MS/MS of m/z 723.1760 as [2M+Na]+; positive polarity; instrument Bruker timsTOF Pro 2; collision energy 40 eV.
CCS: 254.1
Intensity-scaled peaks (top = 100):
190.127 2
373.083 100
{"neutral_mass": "350.0936", "formula": "C16H18N2O5S", "precursor_ion": "C32H36N4NaO10S2+", "fragments": "373.083 C16H18N2NaO5S+"}
